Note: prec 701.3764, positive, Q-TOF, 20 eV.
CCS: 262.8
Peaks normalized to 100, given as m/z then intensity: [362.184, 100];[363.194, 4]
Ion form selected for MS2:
[2M+Na]+
What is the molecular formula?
C20H25N3O2
Give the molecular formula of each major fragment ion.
362.184 C20H25N3NaO2+
